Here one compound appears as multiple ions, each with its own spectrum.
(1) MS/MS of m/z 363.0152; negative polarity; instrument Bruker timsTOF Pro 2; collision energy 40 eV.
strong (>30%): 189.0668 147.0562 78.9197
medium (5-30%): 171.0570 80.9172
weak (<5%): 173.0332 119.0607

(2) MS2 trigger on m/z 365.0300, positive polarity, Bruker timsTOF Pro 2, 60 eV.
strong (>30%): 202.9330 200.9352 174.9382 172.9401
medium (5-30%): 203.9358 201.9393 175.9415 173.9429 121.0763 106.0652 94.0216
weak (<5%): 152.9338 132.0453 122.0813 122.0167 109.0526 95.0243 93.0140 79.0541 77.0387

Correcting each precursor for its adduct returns 364.0225 from 363.0152 as [M-H]-, 364.0227 from 365.0300 as [M+H]+.
1. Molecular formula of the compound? C16H14BrFN2O2
2. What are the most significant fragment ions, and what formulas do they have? from the [M-H]- precursor, 189.0668 C10H9N2O2-, 147.0562 C8H7N2O-, 78.9197 Br-
3. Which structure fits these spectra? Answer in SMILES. CC(=O)Nc1ccc(NC(=O)c2ccc(F)cc2Br)cc1C
